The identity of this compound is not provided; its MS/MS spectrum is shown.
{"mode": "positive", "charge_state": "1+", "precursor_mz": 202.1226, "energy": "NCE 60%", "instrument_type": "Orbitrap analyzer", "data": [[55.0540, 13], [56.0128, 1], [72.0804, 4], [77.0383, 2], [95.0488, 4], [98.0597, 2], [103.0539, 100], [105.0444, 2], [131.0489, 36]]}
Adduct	[M+H]+
Formula	C13H15NO
Np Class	Alkaloids / Lysine alkaloids / Piperidine alkaloids
Groups	amide; benzene ring; pyrrolidine
Smiles	O=C(C=Cc1ccccc1)N1CCCC1
Name	1-Cinnamoylpyrrolidine
